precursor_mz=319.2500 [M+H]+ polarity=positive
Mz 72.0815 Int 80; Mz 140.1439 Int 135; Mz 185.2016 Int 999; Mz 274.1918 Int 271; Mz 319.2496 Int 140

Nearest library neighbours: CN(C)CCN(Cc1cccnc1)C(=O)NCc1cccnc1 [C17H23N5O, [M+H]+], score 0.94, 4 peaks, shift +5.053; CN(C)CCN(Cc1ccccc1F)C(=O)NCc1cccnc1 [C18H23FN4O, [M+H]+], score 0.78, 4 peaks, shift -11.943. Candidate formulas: C18H30N4O (+2.4 ppm), C18H38S2 (+3.9 ppm), C15H34N4OS (-8.2 ppm); 8 CHNOPSFCl formulas within 10 ppm. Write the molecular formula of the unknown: C18H30N4O. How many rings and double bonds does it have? 6. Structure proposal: CN(C)CCN(CC1CCCCC1)C(=O)NCc1ccncc1. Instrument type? Bruker timsTOF Pro 2. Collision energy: 20 eV. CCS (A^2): 183.5.
